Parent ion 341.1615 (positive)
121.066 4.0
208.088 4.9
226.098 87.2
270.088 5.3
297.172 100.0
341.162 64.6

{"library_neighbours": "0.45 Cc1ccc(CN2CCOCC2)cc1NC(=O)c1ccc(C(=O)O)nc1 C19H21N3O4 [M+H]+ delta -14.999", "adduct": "[M+H]+", "neutral_mass": "340.1535", "candidate_formulas": "C18H20N4O3 (+2.0 ppm), C14H28O7S (-4.0 ppm), C9H25N8O2PS (-4.9 ppm), C8H21ClF4N8 (+8.3 ppm); 50 CHNOPSFCl formulas within 10 ppm", "formula": "C18H20N4O3", "fragments": "297.172 C17H21N4O+, 270.088 C14H12N3O3+, 226.098 C13H12N3O+", "smiles": "O=C(O)c1cnc(C(=O)Nc2ccc(CCN3CCCC3)cc2)cn1", "instrument": "Bruker timsTOF Pro 2", "collision_energy": "20 eV", "ccs": "192.0"}
